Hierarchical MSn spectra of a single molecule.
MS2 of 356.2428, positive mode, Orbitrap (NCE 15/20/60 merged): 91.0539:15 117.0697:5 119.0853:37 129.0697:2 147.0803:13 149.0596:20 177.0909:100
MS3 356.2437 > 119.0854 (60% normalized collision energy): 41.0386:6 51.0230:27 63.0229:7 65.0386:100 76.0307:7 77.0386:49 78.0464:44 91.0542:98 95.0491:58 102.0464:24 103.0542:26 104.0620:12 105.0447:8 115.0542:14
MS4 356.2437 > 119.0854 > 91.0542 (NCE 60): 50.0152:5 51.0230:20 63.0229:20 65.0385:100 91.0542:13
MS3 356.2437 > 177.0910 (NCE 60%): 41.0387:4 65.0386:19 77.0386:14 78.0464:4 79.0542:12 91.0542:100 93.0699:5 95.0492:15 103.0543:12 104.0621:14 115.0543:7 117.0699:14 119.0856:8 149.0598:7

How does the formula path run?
C19H34NO5+ -(C10H23NO5)-> C9H11+ -(C2H4)-> C7H7+
C19H34NO5+ -(C8H21NO3)-> C11H13O2+
Fragmented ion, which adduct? [M+NH4]+
Elemental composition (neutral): C19H30O5
Class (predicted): Organoheterocyclic compounds > Benzodioxoles
Substance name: Piperonyl butoxide
In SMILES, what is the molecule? CCCCOCCOCCOCc1cc2c(cc1CCC)OCO2
